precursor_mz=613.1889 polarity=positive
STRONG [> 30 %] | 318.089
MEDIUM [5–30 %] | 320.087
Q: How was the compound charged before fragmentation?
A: [2M+Na]+
Q: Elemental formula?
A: C13H17N3O3S
Q: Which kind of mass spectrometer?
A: Bruker timsTOF Pro 2
Q: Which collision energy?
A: 20/40/60 eV combined
Q: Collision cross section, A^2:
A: 234.4
